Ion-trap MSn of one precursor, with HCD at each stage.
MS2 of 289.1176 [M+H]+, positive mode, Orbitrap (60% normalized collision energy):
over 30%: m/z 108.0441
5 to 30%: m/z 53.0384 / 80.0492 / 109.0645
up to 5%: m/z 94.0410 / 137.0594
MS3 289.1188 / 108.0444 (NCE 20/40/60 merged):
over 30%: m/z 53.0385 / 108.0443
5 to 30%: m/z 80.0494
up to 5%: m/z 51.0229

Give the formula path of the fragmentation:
C15H17N2O4+, minus C9H11NO3 gives C6H6NO+
FORMULA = C15H16N2O4
SMILES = COc1ccc(C(NC(=O)c2c[nH]cc2C)C(=O)O)cc1
